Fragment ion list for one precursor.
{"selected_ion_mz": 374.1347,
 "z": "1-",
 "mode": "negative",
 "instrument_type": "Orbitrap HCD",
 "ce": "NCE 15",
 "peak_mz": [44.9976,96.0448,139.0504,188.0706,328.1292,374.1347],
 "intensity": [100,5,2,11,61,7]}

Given [M+HCOO]-, one obtains M = 374.1347 - 44.9982 = 329.1365 Da.
22 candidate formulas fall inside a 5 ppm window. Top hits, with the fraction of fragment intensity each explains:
C11H20N7O3P -0.1 ppm, 100%
C12H20ClN7O2 -0.6 ppm, 100%
C18H20FN3S +0.9 ppm, 100%
C17H19N3O4 -3.2 ppm, 100%
Equal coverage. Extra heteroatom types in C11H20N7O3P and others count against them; C17H19N3O4 stands (-3.2 ppm, RDBE 10).
Product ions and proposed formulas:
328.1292 C17H18N3O4-, loss of formic acid from the adduct (CH2O2)
188.0706 C11H10NO2-, loss of C7H10N2O4
96.0448 C5H6NO-, loss of C13H14N2O5
Solution: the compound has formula C17H19N3O4 and SMILES COc1cccc(N2CC(NC(=O)NCc3ccco3)CC2=O)c1.
